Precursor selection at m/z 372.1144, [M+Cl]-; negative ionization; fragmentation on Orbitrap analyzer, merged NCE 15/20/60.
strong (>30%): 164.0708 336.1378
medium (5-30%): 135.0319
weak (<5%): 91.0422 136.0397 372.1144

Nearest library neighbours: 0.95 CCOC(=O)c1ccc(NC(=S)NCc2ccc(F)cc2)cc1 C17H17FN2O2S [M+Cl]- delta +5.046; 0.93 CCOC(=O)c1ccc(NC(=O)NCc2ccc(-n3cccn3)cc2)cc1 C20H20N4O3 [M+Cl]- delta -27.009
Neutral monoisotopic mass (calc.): 337.1460
Provide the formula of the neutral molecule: C16H23N3O3S
Ion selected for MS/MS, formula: C16H23ClN3O3S-
Key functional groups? ester, tertiary amine, aniline nitrogen, benzene ring, morpholine
Compound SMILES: CCOC(=O)c1ccc(NC(=S)NCCN2CCOCC2)cc1
